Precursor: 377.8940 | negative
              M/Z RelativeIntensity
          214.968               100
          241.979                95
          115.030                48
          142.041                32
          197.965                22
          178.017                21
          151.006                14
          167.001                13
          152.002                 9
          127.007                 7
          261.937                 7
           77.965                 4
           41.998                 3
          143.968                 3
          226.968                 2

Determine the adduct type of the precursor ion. [M-H]-
Predicted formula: C8H8Cl3N3O4S2
Fragment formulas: 241.979 C8H5ClN3O2S-, 214.968 C7H4ClN2O2S-, 143.968 C5H3ClNS-, 77.965 NO2S-
Loss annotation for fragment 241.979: Cl2H2O2S
Class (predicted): Organoheterocyclic compounds > Thiadiazines > Benzothiadiazines
Identify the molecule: 6-Chloro-3-(dichloromethyl)-3,4-dihydro-2H-1,2,4-benzothiadiazine-7-sulfonamide 1,1-dioxide
Inferred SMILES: NS(=O)(=O)c1cc2c(cc1Cl)NC(C(Cl)Cl)NS2(=O)=O
Which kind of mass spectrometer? Orbitrap ID-X
CE: NCE 60
